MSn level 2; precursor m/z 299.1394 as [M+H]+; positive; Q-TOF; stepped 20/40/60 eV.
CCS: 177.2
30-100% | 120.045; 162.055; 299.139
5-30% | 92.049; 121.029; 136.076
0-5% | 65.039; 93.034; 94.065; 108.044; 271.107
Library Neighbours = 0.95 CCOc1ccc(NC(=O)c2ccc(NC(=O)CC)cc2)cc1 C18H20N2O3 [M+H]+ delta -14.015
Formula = C17H18N2O3
Smiles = CCOc1ccc(NC(=O)c2ccc(NC(C)=O)cc2)cc1
Name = 4-acetamido-N-(4-ethoxyphenyl)benzamide
